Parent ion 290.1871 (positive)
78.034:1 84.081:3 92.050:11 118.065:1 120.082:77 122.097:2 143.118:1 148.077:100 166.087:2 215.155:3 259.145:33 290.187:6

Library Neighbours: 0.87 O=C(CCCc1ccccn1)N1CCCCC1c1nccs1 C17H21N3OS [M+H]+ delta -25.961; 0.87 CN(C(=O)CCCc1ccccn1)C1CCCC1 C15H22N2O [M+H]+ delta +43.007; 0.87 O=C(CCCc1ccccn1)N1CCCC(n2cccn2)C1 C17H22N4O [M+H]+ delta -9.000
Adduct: [M+H]+
Formula: C16H23N3O2
Smiles: c1cccc(CCCC(=O)N2CCCCC2C(=O)NC)n1
Instrument: Bruker timsTOF Pro 2
Collision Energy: 20/40/60 eV combined
Ccs: 166.8
